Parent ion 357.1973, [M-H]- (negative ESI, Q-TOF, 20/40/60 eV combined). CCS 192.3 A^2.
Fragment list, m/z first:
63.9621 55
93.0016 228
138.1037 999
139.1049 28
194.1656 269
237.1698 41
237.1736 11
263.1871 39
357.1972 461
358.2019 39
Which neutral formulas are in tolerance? C16H30N4O3S (+2.0 ppm), C19H26F4N2 (+3.8 ppm), C15H33Cl2FN4 (-5.7 ppm); 40 CHNOPSFCl formulas within 10 ppm
Suggest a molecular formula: C16H30N4O3S
Fragment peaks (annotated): 263.1871 C14H23N4O-, 194.1656 C11H20N3-, 138.1037 C7H12N3-, 93.0016 C2H5O2S-, 63.9621 O2S-
Enter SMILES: CCS(=O)(=O)CCNC(=O)Nc1cc(C(C)(C)C)nn1C(C)(C)C
